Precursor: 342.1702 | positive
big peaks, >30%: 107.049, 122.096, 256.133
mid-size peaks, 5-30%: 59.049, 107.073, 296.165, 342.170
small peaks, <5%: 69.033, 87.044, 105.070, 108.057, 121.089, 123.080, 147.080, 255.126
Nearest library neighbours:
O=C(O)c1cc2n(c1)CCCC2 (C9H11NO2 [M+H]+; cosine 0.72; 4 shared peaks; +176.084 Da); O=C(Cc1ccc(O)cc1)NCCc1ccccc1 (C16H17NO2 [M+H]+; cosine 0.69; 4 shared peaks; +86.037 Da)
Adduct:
[M+H]+
Possible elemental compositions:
C20H23NO4 (+0.6 ppm), C13H29ClN3O3P (-1.7 ppm), C17H24FNO5 (-2.7 ppm), C15H32ClNOS2 (+4.5 ppm); 19 CHNOPSFCl formulas within 5 ppm
Determine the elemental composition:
C20H23NO4
What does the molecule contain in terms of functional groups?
carboxylic acid, amide, benzene ring
Structural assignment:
c1c(C)cc(NC(=O)Cc2ccc(OC(C)(C)C(=O)O)cc2)cc1C
Name:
Efaproxiral
Which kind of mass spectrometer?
Orbitrap ID-X
CE:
merged NCE 20/30/60
